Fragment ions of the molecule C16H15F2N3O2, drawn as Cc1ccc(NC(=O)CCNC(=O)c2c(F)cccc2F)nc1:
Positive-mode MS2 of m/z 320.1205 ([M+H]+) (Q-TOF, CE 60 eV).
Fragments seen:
strong (>30%): 92.049 [C6H6N+] 109.076 [C6H9N2+] 141.015 [C7H3F2O+]
medium (5-30%): 113.020 [C6H3F2+] 158.042 [C7H6F2NO+]
weak (<5%): 65.039 121.076 [C7H9N2+] 145.076 [C9H9N2+]
Ion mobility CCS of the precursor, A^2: 170.5
